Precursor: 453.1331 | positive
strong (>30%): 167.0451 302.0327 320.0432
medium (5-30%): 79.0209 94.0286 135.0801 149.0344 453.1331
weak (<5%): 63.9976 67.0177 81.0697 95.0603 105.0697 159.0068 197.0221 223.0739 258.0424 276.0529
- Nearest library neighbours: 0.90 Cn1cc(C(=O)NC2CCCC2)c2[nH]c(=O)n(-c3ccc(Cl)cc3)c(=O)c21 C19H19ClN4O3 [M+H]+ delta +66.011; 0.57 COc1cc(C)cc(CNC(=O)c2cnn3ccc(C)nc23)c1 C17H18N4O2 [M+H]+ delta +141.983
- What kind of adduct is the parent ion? [M+H]+
- Deduce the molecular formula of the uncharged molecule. C23H21ClN4O4
- Proposed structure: COc1ccccc1CCNC(=O)c1cn(C)c2c(=O)n(-c3ccc(Cl)cc3)c(=O)[nH]c12
- MS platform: Orbitrap ID-X
- CE: stepped or merged NCE 20/30/60
